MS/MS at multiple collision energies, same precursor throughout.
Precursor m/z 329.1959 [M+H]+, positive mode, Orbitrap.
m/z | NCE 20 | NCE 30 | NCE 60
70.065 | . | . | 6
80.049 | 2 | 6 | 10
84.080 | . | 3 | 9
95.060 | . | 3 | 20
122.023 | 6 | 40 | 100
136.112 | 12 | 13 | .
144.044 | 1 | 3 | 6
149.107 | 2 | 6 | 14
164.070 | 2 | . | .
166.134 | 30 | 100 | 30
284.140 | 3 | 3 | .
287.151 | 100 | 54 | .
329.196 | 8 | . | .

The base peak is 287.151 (C15H19N4O2+) when the collision energy is low and 122.023 (C6H4NO2+) when it is high.
Question: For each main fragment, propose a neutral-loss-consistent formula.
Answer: 287.151 C15H19N4O2+, 166.134 C9H16N3+, 149.107 C9H13N2+, 136.112 C9H14N+, 122.023 C6H4NO2+, 95.060 C5H7N2+
Question: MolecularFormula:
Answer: C18H24N4O2
Question: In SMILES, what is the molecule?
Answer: CC(C)Oc1ccc(C(=O)N2CCCC(c3cnn(C)c3)C2)cn1
